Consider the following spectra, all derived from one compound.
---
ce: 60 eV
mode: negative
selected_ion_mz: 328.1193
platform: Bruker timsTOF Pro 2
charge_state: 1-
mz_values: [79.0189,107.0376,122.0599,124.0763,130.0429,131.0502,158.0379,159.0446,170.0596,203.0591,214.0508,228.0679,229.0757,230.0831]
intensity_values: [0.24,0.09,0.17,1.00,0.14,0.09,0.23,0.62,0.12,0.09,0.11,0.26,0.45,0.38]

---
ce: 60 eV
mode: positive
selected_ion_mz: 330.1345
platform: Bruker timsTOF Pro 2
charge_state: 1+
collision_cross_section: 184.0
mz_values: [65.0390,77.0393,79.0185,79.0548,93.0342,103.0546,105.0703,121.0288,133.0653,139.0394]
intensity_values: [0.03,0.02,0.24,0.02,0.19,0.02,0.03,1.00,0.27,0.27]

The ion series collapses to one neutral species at 329.1266 from 328.1193 as [M-H]-; 329.1272 from 330.1345 as [M+H]+.
- Which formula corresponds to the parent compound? C18H19NO5
- Assign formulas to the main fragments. from the [M-H]- precursor, 159.0446 C10H7O2-, 158.0379 C10H6O2-, 124.0763 C7H10NO-, 122.0599 C7H8NO-, 79.0189 C5H3O-
- Can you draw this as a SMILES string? Cc1oc(CN(C)C(=O)Cc2ccc3c(c2)CCO3)cc1C(=O)O
- What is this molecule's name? 5-{[2-(2,3-dihydro-1-benzofuran-5-yl)-N-methylacetamido]methyl}-2-methylfuran-3-carboxylic acid
